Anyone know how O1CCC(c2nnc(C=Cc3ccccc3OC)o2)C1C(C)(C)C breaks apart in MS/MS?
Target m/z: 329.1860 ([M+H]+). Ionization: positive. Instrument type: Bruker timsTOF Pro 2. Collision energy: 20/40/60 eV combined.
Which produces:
Large (above 30% of base peak): 161.0602 329.1866 [C19H25N2O3+]. Medium (5-30%): 77.0385 [C6H5+] 79.0542 [C6H7+] 91.0544 [C7H7+] 103.0546 [C8H7+] 105.0702 [C8H9+] 118.0417 [C8H6O+] 146.0366 243.1133 [C14H15N2O2+]. Small (below 5%): 115.0546 [C9H7+] 121.0653 [C8H9O+] 158.0658 229.0976 [C13H13N2O2+].
